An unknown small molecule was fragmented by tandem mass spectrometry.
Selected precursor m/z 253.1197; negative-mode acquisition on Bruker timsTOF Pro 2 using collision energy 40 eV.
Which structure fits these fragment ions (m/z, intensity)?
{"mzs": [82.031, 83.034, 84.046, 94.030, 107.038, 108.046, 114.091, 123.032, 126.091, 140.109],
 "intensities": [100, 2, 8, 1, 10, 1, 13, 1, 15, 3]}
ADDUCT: [M-H]-
NEUTRAL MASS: 254.1267
FORMULA: C12H18N2O4
NAME: 2-[N-(2,2-dimethylpropyl)-1-(4-methyl-1,3-oxazol-5-yl)formamido]acetic acid
SMILES: Cc1ncoc1C(=O)N(CC(=O)O)CC(C)(C)C
